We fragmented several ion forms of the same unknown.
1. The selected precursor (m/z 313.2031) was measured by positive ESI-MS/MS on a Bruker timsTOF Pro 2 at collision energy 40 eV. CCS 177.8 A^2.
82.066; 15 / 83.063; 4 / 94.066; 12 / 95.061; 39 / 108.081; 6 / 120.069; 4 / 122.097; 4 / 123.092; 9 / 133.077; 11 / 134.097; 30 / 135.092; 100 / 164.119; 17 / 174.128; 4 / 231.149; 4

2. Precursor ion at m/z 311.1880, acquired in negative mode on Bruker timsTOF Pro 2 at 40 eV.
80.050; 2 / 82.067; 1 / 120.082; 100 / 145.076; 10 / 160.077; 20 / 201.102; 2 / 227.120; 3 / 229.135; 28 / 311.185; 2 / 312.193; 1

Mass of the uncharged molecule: 312.1958 from 313.2031 as [M+H]+; 312.1953 from 311.1880 as [M-H]-.
Q: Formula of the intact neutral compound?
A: C18H24N4O
Q: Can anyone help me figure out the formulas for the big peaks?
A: from the [M+H]+ precursor, 164.119 C9H14N3+; 135.092 C8H11N2+; 134.097 C9H12N+; 95.061 C5H7N2+; 82.066 C5H8N+
Q: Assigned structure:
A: Cc1cc(C)cc(NC(=O)CN2CCCC2c2ccnn2C)c1
